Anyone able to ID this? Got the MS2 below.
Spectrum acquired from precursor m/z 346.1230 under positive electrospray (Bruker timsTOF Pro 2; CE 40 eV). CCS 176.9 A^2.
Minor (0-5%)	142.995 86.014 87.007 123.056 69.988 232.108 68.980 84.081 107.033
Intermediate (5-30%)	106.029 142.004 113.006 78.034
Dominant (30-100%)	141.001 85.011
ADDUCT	[M+H]+
FORMULA	C17H19N3O3S
SMILES	CSc1ccc(C(=O)N2CCC(NC(=O)c3cccnc3)CC2)o1
